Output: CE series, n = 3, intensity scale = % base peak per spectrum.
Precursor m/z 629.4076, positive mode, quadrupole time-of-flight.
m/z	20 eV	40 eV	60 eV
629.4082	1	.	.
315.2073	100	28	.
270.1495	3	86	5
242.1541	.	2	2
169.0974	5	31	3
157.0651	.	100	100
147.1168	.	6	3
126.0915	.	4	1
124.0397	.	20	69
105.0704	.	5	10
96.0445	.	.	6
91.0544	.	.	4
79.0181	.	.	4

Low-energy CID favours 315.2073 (C19H27N2O2+), whereas high-energy CID favours 157.0651 (C11H9O+).
1. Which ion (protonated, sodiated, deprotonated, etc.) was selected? [2M+H]+
2. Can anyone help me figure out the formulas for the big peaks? 315.2073 C19H27N2O2+; 270.1495 C17H20NO2+; 169.0974 C8H13N2O2+; 157.0651 C11H9O+; 124.0397 C6H6NO2+
3. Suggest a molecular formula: C19H26N2O2
4. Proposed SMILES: CCCC(C)(NC(=O)c1ccc(CN(C)C)o1)c1ccccc1
